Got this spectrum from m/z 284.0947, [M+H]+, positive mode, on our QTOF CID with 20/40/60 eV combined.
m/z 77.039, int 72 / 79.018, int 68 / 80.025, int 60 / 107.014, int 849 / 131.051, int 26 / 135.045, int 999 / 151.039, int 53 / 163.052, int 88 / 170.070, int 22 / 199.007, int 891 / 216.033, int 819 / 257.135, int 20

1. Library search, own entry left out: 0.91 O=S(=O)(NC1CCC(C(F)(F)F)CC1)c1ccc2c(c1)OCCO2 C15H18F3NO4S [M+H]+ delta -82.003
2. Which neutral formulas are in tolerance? C16H14ClN3 (-0.7 ppm), C13H17NO4S (-1.4 ppm), C14H10FN5O (+1.7 ppm), C13H15ClFN3O (-4.7 ppm), C11H16F3NO2S (+7.2 ppm); 26 CHNOPSFCl formulas within 10 ppm
3. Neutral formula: C13H17NO4S
4. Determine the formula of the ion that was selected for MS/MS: C13H18NO4S+
5. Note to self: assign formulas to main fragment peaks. 216.033 C8H10NO4S+, 199.007 C8H7O4S+, 135.045 C8H7O2+, 107.014 C6H3O2+, 77.039 C6H5+
6. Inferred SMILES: C1CCCC1NS(=O)(=O)c1ccc2c(c1)OCCO2
